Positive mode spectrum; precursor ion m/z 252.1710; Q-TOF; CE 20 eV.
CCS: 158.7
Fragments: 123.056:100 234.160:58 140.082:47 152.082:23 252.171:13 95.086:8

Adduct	[M+H]+
Candidate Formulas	C13H21N3O2 (+1.4 ppm), C10H22FN3O3 (-3.2 ppm), C11H26NO3P (-5.2 ppm); 5 CHNOPSFCl formulas within 10 ppm
Formula	C13H21N3O2
Fragments	234.160 C13H20N3O+, 140.082 C6H10N3O+, 123.056 C6H7N2O+
Neutral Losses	H2O (water) to 234.160
Groups	amide, alcohol, pyrazole
Smiles	Cc1cc(C(=O)NCC2CCCCC2O)nn1C
